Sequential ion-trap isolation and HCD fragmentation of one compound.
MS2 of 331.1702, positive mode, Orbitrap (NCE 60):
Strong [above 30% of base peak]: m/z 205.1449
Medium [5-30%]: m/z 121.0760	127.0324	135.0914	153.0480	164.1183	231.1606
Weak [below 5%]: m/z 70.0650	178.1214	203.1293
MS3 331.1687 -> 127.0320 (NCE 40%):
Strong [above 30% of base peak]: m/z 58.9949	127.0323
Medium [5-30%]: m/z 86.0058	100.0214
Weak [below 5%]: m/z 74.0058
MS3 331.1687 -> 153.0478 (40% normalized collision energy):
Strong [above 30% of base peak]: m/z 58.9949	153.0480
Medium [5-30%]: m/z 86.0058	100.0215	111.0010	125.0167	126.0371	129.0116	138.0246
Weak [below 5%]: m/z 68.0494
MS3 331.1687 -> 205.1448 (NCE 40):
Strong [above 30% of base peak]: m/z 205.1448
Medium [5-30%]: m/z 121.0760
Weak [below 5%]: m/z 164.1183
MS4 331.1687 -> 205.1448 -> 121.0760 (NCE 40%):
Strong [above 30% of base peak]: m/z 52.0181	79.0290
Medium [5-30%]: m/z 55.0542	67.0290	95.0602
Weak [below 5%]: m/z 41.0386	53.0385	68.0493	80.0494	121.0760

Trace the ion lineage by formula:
C16H23N6S+ -(C11H16N4)-> C5H7N2S+
C16H23N6S+ -(C9H14N4)-> C7H9N2S+
C16H23N6S+ -(C5H6N2S)-> C11H17N4+
Adduct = [M+H]+
Formula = C16H22N6S
Smiles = Cc1nc(N2CCCC2)cc(N2CCN(c3nccs3)CC2)n1
